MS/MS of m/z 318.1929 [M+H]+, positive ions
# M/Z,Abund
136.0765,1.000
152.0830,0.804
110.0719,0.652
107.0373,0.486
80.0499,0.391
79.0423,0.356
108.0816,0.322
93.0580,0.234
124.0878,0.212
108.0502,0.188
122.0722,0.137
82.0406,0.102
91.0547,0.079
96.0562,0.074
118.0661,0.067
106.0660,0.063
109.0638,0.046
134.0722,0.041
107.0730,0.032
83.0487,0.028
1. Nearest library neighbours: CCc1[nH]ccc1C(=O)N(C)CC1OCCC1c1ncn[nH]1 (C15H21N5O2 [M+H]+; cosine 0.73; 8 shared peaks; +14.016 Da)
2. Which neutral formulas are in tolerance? C16H23N5O2 (+1.4 ppm), C14H28N3O3P (-3.8 ppm), C15H28ClN3O2 (-4.4 ppm), C10H25F2N5O4 (-5.8 ppm), C13H27N5O2S (-9.2 ppm); 15 CHNOPSFCl formulas within 10 ppm
3. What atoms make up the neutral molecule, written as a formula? C16H23N5O2
4. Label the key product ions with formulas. 152.0830 C7H10N3O+, 136.0765 C8H10NO+, 110.0719 C5H8N3+
5. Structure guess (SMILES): CCCc1[nH]ccc1C(=O)N(C)CC1OCCC1c1ncn[nH]1
6. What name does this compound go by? N-methyl-2-propyl-N-{[(2S,3S)-3-(1H-1,2,4-triazol-5-yl)oxolan-2-yl]methyl}-1H-pyrrole-3-carboxamide
7. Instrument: Bruker timsTOF Pro 2
8. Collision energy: 60 eV
9. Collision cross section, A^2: 175.6
